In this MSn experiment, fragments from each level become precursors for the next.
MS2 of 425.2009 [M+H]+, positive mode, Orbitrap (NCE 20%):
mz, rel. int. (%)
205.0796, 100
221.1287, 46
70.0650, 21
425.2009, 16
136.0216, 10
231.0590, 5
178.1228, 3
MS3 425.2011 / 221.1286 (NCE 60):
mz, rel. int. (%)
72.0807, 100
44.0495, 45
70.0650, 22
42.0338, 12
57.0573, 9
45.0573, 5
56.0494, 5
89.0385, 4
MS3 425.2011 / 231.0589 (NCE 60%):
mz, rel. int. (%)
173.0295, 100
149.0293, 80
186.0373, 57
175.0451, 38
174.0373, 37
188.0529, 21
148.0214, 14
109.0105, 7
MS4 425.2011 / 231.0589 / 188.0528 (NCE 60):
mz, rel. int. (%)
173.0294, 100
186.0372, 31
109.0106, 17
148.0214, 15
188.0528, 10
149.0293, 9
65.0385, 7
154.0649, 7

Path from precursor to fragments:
C23H29N4O2S+, minus C11H12N2S gives C12H17N2O2+
C23H29N4O2S+, minus C11H18N2O gives C12H11N2OS+, minus CHNO gives C11H10NS+
formula	C23H28N4O2S
smiles	CN(C)CCOc1cccc(CNC(=O)N2CCCC2c2nc3ccccc3s2)c1
